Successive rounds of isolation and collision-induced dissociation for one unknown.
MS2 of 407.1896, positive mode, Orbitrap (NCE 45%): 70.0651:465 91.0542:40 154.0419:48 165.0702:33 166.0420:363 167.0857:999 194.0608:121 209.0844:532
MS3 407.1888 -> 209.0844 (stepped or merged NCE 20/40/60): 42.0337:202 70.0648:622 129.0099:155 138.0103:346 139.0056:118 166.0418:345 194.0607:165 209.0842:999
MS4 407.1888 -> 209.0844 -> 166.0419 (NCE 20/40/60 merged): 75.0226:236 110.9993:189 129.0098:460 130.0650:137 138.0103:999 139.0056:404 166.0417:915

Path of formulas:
C25H28ClN2O+ -(C14H14O)-> C11H14ClN2+ -(C2H5N)-> C9H9ClN+
Question: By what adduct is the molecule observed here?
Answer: [M+H]+
Question: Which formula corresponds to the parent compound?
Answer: C25H27ClN2O
Question: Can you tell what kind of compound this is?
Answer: Benzenoids > Benzene and substituted derivatives > Diphenylmethanes
Question: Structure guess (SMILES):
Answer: OC(CN1CCN(c2cccc(Cl)c2)CC1)C(c1ccccc1)c1ccccc1
